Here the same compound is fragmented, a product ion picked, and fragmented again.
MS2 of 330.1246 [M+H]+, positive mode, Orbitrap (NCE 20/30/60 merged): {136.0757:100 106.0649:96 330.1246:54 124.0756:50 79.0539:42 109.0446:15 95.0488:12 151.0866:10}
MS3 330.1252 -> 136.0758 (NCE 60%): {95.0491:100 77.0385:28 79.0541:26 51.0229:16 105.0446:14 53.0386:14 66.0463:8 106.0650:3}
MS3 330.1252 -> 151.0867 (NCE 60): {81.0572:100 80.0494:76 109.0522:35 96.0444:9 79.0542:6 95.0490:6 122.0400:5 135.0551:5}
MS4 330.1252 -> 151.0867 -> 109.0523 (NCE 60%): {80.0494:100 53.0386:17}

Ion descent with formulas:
C17H17FN3O3+ -(C9H7FN2O2)-> C8H10NO+
1. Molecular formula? C17H16FN3O3
2. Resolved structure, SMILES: COc1ccc(C)nc1Cn1c(Cc2ccc(F)cc2)noc1=O
